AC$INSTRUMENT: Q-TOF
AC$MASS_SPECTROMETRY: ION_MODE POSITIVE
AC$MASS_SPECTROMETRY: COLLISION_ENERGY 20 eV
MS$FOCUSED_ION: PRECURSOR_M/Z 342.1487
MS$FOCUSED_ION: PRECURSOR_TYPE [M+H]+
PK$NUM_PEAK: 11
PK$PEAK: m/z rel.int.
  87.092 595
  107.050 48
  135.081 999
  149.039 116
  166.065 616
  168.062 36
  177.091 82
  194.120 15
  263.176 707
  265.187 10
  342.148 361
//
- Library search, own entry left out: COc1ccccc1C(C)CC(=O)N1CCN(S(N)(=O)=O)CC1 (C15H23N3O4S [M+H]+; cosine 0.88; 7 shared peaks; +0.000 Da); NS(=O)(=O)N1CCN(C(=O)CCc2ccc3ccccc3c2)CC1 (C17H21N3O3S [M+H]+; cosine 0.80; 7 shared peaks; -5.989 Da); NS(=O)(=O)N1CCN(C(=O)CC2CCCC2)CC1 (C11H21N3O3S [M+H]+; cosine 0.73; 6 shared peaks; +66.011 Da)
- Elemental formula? C15H23N3O4S
- What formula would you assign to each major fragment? 263.176 C15H23N2O2+, 135.081 C9H11O+, 87.092 C4H11N2+
- Any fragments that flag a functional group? 107.050 = hydroxybenzyl
- Which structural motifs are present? amide, sulfonamide, benzene ring, piperazine
- Elucidated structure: CCOc1ccc(CCC(=O)N2CCN(S(N)(=O)=O)CC2)cc1
